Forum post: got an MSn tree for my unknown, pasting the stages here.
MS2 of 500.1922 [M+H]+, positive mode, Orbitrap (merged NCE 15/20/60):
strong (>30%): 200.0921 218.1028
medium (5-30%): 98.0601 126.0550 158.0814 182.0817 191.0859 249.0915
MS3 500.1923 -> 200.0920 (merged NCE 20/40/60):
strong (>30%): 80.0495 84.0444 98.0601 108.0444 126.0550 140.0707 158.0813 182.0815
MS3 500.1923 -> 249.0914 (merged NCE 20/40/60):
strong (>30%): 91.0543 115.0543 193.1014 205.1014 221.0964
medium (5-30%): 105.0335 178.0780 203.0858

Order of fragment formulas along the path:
C26H30NO9+ -(C17H16O5)-> C9H14NO4+
C26H30NO9+ -(C9H17NO7)-> C17H13O2+
Q: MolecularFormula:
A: C26H29NO9
Q: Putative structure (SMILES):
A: C(OC)C1OC(OC2OC(=O)C(C(O)c3ccccc3)=C2c2ccccc2)C(NC(C)=O)C(O)C1O
